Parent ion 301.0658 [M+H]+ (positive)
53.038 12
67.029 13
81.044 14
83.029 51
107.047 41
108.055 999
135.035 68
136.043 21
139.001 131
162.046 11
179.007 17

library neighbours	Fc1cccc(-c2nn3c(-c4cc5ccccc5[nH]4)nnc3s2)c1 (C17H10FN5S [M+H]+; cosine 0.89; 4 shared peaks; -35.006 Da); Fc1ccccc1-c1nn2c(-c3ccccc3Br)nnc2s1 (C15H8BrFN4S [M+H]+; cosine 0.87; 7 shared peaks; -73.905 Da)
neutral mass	300.0593
formula	C13H9FN6S
name	6-(3-fluorophenyl)-3-(3-methyl-1H-pyrazol-5-yl)[1,2,4]triazolo[3,4-b][1,3,4]thiadiazole
smiles	Cc1cc(-c2nnc3sc(-c4cccc(F)c4)nn23)n[nH]1
instrument	Orbitrap ID-X
collision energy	60% (normalized)
